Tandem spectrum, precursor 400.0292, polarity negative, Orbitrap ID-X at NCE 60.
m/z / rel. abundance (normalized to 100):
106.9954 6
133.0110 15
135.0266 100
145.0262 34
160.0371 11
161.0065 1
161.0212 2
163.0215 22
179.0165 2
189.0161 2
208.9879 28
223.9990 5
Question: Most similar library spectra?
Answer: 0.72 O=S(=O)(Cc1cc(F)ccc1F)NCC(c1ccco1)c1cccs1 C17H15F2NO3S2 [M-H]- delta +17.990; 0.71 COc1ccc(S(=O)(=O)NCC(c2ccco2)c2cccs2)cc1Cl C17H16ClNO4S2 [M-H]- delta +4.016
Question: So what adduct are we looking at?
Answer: [M-H]-
Question: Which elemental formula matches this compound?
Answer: C17H14F3NO3S2
Question: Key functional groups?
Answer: sulfonamide, benzene ring, furan, thiophene, trifluoromethyl
Question: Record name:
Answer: N-[2-(furan-2-yl)-2-(thiophen-3-yl)ethyl]-3-(trifluoromethyl)benzene-1-sulfonamide
Question: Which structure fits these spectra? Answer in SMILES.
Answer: O=S(=O)(NCC(c1ccsc1)c1ccco1)c1cccc(C(F)(F)F)c1
